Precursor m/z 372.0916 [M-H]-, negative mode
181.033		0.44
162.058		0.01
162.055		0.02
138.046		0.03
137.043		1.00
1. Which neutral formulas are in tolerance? C19H19NO5S (+1.3 ppm), C11H20F5NO5S (+1.7 ppm), C12H20FNO11 (-8.5 ppm); 114 CHNOPSFCl formulas within 10 ppm
2. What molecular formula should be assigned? C19H19NO5S
3. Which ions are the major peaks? 181.033 C9H9O2S-; 137.043 C8H9S-
4. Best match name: 1-[(1,3-dioxaindan-5-yl)carbamoyl]ethyl 4,5,6,7-tetrahydro-1-benzothiophene-2-carboxylate
5. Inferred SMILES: CC(OC(=O)c1cc2c(s1)CCCC2)C(=O)Nc1ccc2c(c1)OCO2
6. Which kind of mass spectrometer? Bruker timsTOF Pro 2
7. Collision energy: 20/40/60 eV combined
8. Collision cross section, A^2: 199.2
